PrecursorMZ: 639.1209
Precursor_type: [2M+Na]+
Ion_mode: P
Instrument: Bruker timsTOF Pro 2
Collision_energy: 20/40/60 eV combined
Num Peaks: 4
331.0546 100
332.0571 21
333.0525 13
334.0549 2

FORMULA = C14H16N2O2S2
FRAGMENTS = 331.0546 C14H16N2NaO2S2+
RDBE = 8
